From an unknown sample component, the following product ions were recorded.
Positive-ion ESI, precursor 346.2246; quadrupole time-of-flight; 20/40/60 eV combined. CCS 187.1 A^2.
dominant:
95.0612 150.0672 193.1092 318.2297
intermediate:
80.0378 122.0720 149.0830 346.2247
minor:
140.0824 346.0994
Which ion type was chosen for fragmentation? [M+H]+
What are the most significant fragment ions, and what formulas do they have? 318.2297 C17H28N5O+; 150.0672 C7H8N3O+; 95.0612 C5H7N2+
Losses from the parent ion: CO (carbon monoxide) to 318.2297
Formula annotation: C18H27N5O2
What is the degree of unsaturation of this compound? 8
Anyone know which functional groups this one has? amide; lactam; aniline nitrogen; piperazine
Identify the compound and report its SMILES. CN(C)c1cnc(C(=O)N2CCNC(=O)C2CC2CCCCC2)cn1
